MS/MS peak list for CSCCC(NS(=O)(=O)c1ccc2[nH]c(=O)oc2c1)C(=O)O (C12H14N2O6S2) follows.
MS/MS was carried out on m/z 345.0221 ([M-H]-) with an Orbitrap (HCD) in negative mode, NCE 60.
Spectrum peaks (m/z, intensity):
strong (>30%): 134.0236 64.9695
medium (5-30%): 63.9617
weak (<5%): 90.0341 212.9959 46.9955 [CH3S-] 133.0159 197.9851
